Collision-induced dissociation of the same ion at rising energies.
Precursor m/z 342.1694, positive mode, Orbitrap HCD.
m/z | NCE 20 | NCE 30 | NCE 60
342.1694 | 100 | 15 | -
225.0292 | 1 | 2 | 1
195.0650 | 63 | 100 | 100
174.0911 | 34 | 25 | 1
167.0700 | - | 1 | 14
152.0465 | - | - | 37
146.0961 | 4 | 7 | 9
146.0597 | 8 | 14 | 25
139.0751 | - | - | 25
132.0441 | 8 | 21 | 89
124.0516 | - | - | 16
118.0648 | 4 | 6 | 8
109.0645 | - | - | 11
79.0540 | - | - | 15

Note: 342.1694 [C20H24NO4+] is the top peak at low CE, replaced by 195.0650 [C10H11O4+] once the energy is high.
ADDUCT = [M+H]+
FORMULA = C20H23NO4
SMILES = COc1cc(C(=O)N2c3ccccc3CCC2C)cc(OC)c1OC
